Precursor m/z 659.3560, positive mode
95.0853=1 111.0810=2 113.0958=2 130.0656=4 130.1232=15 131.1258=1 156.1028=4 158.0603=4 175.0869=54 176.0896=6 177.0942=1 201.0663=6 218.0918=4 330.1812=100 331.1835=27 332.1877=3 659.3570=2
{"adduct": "[2M+H]+", "formula": "C18H23N3O3", "precursor_ion": "C36H47N6O6+", "fragments": "330.1812 C18H24N3O3+; 218.0918 C11H12N3O2+; 201.0663 C11H9N2O2+; 175.0869 C10H11N2O+; 158.0603 C10H8NO+; 156.1028 C8H14NO2+; 130.1232 C7H16NO+; 130.0656 C9H8N+", "smiles": "O=C(NCCC1CCCCO1)NCc1cc(=O)[nH]c2ccccc12", "instrument": "Bruker timsTOF Pro 2", "collision_energy": "stepped 20/40/60 eV", "ccs": "252.2"}
